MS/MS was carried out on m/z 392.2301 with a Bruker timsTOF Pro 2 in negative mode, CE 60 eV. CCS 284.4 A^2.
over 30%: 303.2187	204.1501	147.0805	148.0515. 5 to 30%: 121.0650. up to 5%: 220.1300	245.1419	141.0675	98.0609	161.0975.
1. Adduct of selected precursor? [M+HCOO]-
2. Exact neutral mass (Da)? 347.2321
3. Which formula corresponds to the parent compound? C18H29N5O2
4. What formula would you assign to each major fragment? 303.2187 C17H27N4O-; 204.1501 C12H18N3-; 148.0515 C7H6N3O-
5. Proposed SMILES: CCCC(NC(N)=O)C(=O)Nc1cnc(N2CCCCC2C)c(C)c1
